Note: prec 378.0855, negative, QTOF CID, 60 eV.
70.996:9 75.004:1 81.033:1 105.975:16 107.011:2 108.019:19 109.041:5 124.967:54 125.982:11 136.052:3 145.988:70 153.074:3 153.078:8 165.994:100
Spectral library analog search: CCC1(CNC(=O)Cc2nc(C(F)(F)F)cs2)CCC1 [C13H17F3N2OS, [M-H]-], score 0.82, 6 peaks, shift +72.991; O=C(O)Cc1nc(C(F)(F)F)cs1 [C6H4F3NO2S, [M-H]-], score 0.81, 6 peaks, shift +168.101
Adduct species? [M+HCOO]-
Which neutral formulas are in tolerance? C12H14F3N5OS (+0.5 ppm), C11H13F2N5O5 (-3.5 ppm), C10H20FNO8S (-6.2 ppm), C14H21ClNO4P (-7.1 ppm), C12H9F2N9O (-7.6 ppm); 71 CHNOPSFCl formulas within 10 ppm
Anyone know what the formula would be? C12H14F3N5OS
Which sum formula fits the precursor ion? C13H15F3N5O3S-
Q: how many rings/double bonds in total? 7
Annotated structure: CCn1cc(NC(=O)NCCc2nc(C(F)(F)F)cs2)cn1
